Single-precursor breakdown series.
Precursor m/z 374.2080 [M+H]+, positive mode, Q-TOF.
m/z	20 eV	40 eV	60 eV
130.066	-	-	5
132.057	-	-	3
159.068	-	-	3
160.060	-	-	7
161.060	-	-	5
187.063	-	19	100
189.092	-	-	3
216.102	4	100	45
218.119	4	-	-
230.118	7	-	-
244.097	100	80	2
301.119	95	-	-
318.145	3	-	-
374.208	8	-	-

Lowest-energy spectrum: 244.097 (C14H14NO3+) on top. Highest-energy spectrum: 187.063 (C11H9NO2+) on top.
- Fragment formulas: 301.119 C16H17N2O4+, 244.097 C14H14NO3+, 216.102 C13H14NO2+, 187.063 C11H9NO2+
- What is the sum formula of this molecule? C20H27N3O4
- Structural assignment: CCOc1cc2c(c3[nH]c(C(=O)NCC(=O)NC(C)(C)C)cc13)OC(C)C2
